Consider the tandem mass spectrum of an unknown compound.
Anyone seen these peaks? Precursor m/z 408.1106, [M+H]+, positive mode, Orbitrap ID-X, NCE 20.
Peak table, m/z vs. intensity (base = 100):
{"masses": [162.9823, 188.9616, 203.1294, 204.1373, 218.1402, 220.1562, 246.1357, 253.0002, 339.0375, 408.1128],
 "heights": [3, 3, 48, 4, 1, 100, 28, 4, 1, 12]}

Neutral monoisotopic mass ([M+H]+): 408.1106 - 1.0073 = 407.1033 Da
Accurate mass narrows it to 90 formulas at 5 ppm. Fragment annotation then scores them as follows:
C12H16ClF2N9O3 +0.1 ppm, 99%
C11H16F2N9O4P +0.6 ppm, 99%
C17H19Cl2N7O +1.3 ppm, 97%
Tie-break: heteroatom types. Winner C17H19Cl2N7O (+1.3 ppm, RDBE 11); runner-up C12H16ClF2N9O3 needs more element kinds.
Peak-by-peak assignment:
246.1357 C12H16N5O+, loss of C5H4Cl2N2
220.1562 C11H18N5+, loss of C6H2Cl2N2O
203.1294 C11H15N4+, loss of C6H5Cl2N3O
Fragment-to-structure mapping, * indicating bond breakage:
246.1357 *C(=O)NNc1cc(C(C)C)c2c(C)nn(C)c2n1
220.1562 *NNc1cc(C(C)C)c2c(C)nn(C)c2n1
203.1294 *Nc1cc(C(C)C)c2c(C)nn(C)c2n1
Pretty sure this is Cc1nn(C)c2nc(NNC(=O)Nc3cc(Cl)nc(Cl)c3)cc(C(C)C)c12 - formula checks out as C17H19Cl2N7O.
Which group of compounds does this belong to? Pyrazolopyridines
